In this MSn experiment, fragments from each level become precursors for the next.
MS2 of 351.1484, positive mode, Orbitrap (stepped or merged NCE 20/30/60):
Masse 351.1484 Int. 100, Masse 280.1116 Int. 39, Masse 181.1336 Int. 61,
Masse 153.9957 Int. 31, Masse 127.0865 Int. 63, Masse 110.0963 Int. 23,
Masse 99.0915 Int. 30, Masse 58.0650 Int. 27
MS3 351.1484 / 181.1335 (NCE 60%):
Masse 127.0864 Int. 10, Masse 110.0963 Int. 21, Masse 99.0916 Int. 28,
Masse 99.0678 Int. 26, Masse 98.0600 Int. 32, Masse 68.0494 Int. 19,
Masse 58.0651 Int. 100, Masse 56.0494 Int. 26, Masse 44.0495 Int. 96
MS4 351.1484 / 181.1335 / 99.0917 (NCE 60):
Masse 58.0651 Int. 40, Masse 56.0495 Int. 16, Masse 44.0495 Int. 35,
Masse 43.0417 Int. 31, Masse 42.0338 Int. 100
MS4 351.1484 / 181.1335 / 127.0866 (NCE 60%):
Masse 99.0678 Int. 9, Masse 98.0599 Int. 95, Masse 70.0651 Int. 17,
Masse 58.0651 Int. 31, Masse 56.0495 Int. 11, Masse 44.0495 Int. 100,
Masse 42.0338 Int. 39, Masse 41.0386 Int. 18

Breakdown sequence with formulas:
C16H23N4O3S+, minus C6H6N2O2S gives C10H17N2O+, minus C5H6O gives C5H11N2+
C16H23N4O3S+, minus C6H6N2O2S gives C10H17N2O+, minus C4H6 gives C6H11N2O+
adduct: [M+H]+
formula: C16H22N4O3S
smiles: O=C(NC1CCN(C2CCN(C)C2=O)CC1)c1ccc(C(N)=O)s1
